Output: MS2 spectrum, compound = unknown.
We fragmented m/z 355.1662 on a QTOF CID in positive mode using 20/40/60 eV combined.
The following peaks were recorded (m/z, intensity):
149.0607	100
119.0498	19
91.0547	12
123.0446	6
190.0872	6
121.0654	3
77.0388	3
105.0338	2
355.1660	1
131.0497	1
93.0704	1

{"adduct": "[M+H]+", "formula": "C20H22N2O4", "name": "N-[(2,3-dihydro-1,4-benzodioxin-6-yl)methyl]-3-[(2-methylphenyl)formamido]propanamide", "smiles": "Cc1ccccc1C(=O)NCCC(=O)NCc1ccc2c(c1)OCCO2"}
